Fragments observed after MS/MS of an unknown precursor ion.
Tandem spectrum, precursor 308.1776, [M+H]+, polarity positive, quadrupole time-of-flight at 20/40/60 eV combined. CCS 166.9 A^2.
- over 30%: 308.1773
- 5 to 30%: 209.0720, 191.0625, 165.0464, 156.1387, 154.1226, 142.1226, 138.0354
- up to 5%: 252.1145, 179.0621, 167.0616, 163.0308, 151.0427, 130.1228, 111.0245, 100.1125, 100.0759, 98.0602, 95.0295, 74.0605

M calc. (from [M+H]+): 308.1776 - 1.0073 = 307.1703 Da
Note: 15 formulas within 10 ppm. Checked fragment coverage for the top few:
C18H26ClNO +0.1 ppm, 78%
C17H26NO2P +0.7 ppm, 83%
C16H22FN3O2 +2.3 ppm, 100%
C9H19F2N9O +7.4 ppm, 54%
C11H25N5O3S +8.2 ppm, 71%
best_formula=C16H22FN3O2 ppm_error=+2.3 rdbe=7
MS2 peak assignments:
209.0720 C10H10FN2O2+, loss of C6H13N
191.0625 C10H8FN2O+, loss of C6H15NO
167.0616 C8H8FN2O+, loss of C8H15NO
165.0464 C8H6FN2O+, loss of C8H17NO
156.1387 C9H18NO+, loss of C7H5FN2O
154.1226 C9H16NO+, loss of C7H7FN2O
142.1226 C8H16NO+, loss of C8H7FN2O
138.0354 C7H5FNO+, loss of C9H18N2O
100.0759 C5H10NO+, loss of C11H13FN2O; methylene-morpholinium
Correct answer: CC(C)CN1CCOC(CNc2nc3cc(F)ccc3o2)C1 with formula C16H22FN3O2
